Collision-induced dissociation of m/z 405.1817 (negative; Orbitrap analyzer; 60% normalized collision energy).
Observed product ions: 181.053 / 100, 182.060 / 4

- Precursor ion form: [M-H]-
- Formula: C24H26N2O4
- Structure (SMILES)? COc1ccccc1OCCNCC(O)COc1cccc2[nH]c3ccccc3c12
- Identify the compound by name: carvedilol
